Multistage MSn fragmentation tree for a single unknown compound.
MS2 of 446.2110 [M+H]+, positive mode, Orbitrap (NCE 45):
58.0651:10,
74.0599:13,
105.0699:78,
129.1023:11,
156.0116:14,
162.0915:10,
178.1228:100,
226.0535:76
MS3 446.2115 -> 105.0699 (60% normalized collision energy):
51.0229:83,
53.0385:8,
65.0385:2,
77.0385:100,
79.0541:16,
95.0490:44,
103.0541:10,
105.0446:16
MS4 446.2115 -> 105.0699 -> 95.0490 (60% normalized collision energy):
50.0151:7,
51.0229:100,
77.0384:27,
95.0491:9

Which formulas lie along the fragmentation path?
C23H32N3O4S+ -(C15H23N3O4S)-> C8H9+
1. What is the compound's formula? C23H31N3O4S
2. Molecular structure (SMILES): c1cc(NC(=O)C(C)C)ccc1S(=O)(=O)NCCCN1CCOC(c2ccccc2)C1
